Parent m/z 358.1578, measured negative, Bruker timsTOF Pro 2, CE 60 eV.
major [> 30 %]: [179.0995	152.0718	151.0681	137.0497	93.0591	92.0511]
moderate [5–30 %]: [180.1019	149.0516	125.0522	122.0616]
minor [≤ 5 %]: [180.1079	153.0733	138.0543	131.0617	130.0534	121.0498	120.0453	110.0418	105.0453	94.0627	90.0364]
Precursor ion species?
[M-H]-
Predicted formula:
C19H22FN3O3
Compound:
methyl 5-{[3-fluoro-5-(pyrrolidin-1-yl)phenyl]carbamoyl}-2,4-dimethyl-1H-pyrrole-3-carboxylate
SMILES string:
c1(C)c(C(=O)Nc2cc(F)cc(N3CCCC3)c2)[nH]c(C)c1C(=O)OC
